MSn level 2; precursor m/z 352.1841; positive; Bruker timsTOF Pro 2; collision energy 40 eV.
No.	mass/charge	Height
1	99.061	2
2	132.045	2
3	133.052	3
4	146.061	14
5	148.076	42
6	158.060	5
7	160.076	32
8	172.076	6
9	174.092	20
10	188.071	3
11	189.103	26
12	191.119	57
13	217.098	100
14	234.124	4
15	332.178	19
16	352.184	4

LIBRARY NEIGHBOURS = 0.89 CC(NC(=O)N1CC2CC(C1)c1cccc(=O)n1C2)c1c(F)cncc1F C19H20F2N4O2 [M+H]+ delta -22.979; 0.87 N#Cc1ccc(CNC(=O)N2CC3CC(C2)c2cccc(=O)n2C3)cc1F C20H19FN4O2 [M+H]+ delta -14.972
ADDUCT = [M+H]+
NEUTRAL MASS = 351.1758
FORMULA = C18H23F2N3O2
PRECURSOR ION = C18H24F2N3O2+
FRAGMENTS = 332.178 C18H23FN3O2+; 234.124 C12H16N3O2+; 217.098 C12H13N2O2+; 158.060 C10H8NO+; 148.076 C9H10NO+; 146.061 C9H8NO+
RDBE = 8
SMILES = O=c1cccc2n1CC1CC2CN(C(=O)NC2CCC(F)(F)CC2)C1
